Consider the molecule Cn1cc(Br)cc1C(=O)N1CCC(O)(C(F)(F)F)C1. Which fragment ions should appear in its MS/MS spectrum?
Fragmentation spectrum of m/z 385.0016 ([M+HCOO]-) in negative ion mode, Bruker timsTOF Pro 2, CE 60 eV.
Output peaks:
78.9175   100
157.9615   37
82.0271   8
68.9953   6
110.0239   5
268.9954   2
